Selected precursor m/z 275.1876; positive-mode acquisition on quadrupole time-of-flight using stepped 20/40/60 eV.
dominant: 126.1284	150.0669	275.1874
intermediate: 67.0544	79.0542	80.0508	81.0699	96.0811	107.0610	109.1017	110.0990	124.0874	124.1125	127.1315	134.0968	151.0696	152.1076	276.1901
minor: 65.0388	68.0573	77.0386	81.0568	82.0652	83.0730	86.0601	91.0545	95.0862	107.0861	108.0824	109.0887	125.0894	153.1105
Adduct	[M+H]+
Formula	C15H22N4O
Smiles	c1(NC(=O)N2CCCC2C2CCC2)cc(C)c(C)nn1
